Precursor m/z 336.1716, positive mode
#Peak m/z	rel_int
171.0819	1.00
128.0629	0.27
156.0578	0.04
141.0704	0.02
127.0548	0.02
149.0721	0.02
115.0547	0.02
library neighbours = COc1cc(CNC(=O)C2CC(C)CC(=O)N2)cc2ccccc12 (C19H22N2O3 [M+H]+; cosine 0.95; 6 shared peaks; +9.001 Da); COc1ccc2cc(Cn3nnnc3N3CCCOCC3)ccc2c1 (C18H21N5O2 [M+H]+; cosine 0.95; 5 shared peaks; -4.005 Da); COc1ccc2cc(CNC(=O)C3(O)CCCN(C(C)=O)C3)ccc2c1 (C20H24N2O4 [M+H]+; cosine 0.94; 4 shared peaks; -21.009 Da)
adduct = [M+H]+
formula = C20H21N3O2
smiles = COc1cc(CNC(=O)c2cc3n(n2)CCCC3)cc2ccccc12
instrument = Bruker timsTOF Pro 2
collision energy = 20/40/60 eV combined
ccs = 186.6
